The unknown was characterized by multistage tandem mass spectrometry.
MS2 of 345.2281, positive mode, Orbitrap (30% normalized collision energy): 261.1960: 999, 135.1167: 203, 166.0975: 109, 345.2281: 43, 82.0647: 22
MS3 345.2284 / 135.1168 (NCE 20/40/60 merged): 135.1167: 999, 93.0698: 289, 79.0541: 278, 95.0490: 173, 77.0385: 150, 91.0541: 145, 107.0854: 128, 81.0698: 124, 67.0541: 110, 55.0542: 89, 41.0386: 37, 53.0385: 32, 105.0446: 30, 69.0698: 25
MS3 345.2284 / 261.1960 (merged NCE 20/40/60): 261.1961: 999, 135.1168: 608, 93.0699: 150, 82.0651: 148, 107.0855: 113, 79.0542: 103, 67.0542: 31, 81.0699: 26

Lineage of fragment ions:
C19H29N4O2+, minus C9H14N4O2 gives C10H15+
C19H29N4O2+, minus C3H4N2O gives C16H25N2O+
1. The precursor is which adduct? [M+H]+
2. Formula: C19H28N4O2
3. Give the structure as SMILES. Cc1nc(C2CCCN2CC(=O)NC2C3CC4CC(C3)CC2C4)no1
